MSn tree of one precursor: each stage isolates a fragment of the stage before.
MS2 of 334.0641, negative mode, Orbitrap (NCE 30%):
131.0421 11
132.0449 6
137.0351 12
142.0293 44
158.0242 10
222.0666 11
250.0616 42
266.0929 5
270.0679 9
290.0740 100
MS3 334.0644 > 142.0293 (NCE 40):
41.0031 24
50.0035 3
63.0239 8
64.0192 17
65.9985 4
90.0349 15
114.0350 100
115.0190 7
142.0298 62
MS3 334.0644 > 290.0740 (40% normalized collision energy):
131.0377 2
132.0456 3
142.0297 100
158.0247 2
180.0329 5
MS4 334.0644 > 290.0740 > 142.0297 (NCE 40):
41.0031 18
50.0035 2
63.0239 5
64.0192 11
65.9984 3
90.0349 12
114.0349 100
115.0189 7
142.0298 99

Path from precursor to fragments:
C15H10F2N3O4- -(C6H6F2N2O3)-> C9H4NO-
C15H10F2N3O4- -(CO2)-> C14H10F2N3O2- -(C5H6F2N2O)-> C9H4NO-
{"adduct": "[M-H]-", "formula": "C15H11F2N3O4", "smiles": "Cn1ncc(C(=O)Nc2ccc3oc(C(=O)O)cc3c2)c1C(F)F"}
